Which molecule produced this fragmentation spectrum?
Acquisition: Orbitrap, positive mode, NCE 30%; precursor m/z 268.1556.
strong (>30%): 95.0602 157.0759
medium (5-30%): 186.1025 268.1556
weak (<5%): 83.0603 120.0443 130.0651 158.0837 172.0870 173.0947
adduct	[M+H]+
neutral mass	267.1484
precursor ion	C15H18N5+
fragments	186.1025 C11H12N3+, 173.0947 C10H11N3+, 172.0870 C10H10N3+, 157.0759 C10H9N2+, 95.0602 C5H7N2+, 83.0603 C4H7N2+
formula	C15H17N5
rdbe	10
smiles	Cn1ccnc1CNCc1ccc(-n2ccnc2)cc1
